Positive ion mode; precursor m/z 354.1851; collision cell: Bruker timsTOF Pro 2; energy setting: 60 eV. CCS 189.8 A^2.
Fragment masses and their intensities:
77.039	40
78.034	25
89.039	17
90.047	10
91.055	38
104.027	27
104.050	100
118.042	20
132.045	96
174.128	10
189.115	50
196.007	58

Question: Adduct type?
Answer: [M+H]+
Question: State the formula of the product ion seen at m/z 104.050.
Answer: C7H6N+
Question: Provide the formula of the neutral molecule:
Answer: C17H27N3O3S
Question: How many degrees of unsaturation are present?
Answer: 6
Question: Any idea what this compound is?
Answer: diethyl({[4-(piperidine-1-carbonyl)phenyl]methyl}sulfamoyl)amine
Question: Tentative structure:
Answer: S(=O)(=O)(NCc1ccc(C(=O)N2CCCCC2)cc1)N(CC)CC
